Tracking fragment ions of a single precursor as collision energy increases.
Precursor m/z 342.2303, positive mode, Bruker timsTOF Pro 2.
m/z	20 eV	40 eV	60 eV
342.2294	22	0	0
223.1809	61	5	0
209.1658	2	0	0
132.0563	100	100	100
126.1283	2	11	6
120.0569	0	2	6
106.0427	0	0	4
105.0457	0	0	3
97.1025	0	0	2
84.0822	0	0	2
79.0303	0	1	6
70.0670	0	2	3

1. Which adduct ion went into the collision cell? [M+H]+
2. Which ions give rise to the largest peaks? 223.1809 C13H23N2O+, 132.0563 C7H6N3+, 126.1283 C8H16N+
3. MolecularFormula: C19H27N5O
4. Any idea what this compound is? N-(cyclohexylmethyl)-1-({imidazo[1,2-a]pyrazin-3-yl}methyl)pyrrolidine-2-carboxamide
5. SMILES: O=C(NCC1CCCCC1)C1CCCN1Cc1cnc2cnccn12
